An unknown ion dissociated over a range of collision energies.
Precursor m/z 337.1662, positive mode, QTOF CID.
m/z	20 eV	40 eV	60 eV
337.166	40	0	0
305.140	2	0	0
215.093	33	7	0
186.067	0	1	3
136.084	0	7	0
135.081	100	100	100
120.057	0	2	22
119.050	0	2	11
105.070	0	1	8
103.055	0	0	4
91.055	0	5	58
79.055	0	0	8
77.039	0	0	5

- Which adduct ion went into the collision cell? [M+H]+
- Main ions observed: 215.093 C11H11N4O+; 135.081 C9H11O+; 119.050 C8H7O+; 91.055 C7H7+
- Elemental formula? C19H20N4O2
- Structure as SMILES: c1cc(-c2nc(C)cc(=O)[nH]2)cnc1NCc1ccc(OC)c(C)c1
